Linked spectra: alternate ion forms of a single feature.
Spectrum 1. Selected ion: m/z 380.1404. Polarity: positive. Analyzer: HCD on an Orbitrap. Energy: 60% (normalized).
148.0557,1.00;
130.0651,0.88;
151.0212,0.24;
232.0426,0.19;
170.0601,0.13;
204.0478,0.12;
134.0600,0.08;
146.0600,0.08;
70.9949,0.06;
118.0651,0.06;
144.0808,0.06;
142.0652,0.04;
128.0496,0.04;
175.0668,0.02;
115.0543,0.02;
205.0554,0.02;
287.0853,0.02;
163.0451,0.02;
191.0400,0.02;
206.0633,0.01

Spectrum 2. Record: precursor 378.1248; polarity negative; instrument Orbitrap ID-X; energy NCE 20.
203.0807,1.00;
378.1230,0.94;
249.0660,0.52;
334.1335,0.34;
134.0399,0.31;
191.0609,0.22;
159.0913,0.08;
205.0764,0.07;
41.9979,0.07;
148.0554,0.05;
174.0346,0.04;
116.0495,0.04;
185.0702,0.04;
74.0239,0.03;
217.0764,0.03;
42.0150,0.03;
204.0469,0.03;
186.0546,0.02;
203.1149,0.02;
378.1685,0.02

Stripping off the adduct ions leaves 379.1331 from 380.1404 as [M+H]+; 379.1321 from 378.1248 as [M-H]-.
Based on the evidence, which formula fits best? C21H18FN3O3
Fragment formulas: from the [M+H]+ precursor, 170.0601 C11H8NO+; 148.0557 C9H7FN+; 144.0808 C10H10N+; 130.0651 C9H8N+; 118.0651 C8H8N+
Best-matching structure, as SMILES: O=C(Cn1ccc2ccc(F)cc21)NC(Cc1c[nH]c2ccccc12)C(=O)O
